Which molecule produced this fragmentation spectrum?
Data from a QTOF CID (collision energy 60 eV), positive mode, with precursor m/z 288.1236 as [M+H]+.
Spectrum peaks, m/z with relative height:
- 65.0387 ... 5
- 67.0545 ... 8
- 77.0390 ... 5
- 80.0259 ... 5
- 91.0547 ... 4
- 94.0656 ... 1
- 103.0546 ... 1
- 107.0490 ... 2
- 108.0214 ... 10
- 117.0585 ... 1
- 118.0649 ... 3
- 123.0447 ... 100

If [M+H]+ is correct, the neutral compound is 288.1236 - 1.0073 = 287.1163 Da.
30 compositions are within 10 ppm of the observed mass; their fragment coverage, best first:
C9H17N7O2S -0.4 ppm, 100%
C16H17NO4 +2.0 ppm, 100%
C13H18FNO5 -2.0 ppm, 100%
C11H18ClN5O2 +4.9 ppm, 100%
C10H18N5O3P +5.6 ppm, 100%
Coverage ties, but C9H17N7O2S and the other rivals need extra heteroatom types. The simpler C16H17NO4 is right (+2.0 ppm; RDBE 9).
Consistent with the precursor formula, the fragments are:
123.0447 C7H7O2+, loss of C9H11NO2
108.0214 C6H4O2+, loss of C10H14NO2
91.0547 C7H7+, loss of C9H11NO4; benzyl/tropylium
80.0259 C5H4O+, loss of C11H14NO3
77.0390 C6H5+, loss of C10H13NO4; phenyl
67.0545 C5H7+, loss of C11H11NO4
65.0387 C5H5+, loss of C11H13NO4
Substructures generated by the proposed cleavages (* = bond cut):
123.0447 *C(=O)c1ccc(CC)o1
108.0214 *Cc1ccc(C(*)=O)o1
91.0547 *Cc1ccc(*)cc1
80.0259 *Cc1ccc(*)o1
Identification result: 3-[4-(5-ethylfuran-2-amido)phenyl]propanoic acid (C16H17NO4) with SMILES CCc1ccc(C(=O)Nc2ccc(CCC(=O)O)cc2)o1.
